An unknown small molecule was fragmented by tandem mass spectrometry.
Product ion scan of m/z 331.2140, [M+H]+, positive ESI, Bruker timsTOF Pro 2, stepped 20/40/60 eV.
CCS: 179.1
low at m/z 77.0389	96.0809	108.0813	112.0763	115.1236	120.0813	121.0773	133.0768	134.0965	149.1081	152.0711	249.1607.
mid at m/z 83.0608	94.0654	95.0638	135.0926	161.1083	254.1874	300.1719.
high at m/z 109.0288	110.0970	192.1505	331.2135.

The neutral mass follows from [M+H]+ as 331.2140 - 1.0073 = 330.2067 Da.
With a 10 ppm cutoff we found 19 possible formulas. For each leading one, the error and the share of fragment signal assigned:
C15H27FN4O3 0.0 ppm, 87%
C11H26N10S +1.4 ppm, 72%
C18H26N4O2 +3.5 ppm, 94%
C15H30N4O2S -6.7 ppm, 86%
In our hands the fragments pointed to C18H26N4O2: +3.5 ppm, RDBE 8.
MS2 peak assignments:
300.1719 C17H22N3O2+, loss of methylamine (CH5N)
192.1505 C11H18N3+, loss of C7H9NO2
135.0926 C8H11N2+, loss of C10H16N2O2
110.0970 C7H12N+, loss of C11H15N3O2
109.0288 C6H5O2+, loss of C12H22N4
94.0654 C6H8N+, loss of C12H19N3O2
83.0608 C4H7N2+, loss of C14H20N2O2
This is N,2-dimethyl-N-{[(2R,3S)-1-methyl-2-(1-methyl-1H-imidazol-5-yl)piperidin-3-yl]methyl}furan-3-carboxamide (C18H26N4O2): Cc1occc1C(=O)N(C)CC1CCCN(C)C1c1cncn1C
